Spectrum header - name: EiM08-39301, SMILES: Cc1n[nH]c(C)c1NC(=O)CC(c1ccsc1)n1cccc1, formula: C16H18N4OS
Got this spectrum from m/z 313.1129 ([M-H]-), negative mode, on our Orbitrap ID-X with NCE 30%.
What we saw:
66.0343  100 <C4H4N->; 246.0695  89 <C12H12N3OS->; 176.0530  77 <C10H10NS->; 136.0508  77 <C6H6N3O->
313.1117  44 <C16H17N4OS->; 202.0320  8 <C11H8NOS->; 174.0379  4 <C10H8NS->; 110.0720  4 <C5H8N3->
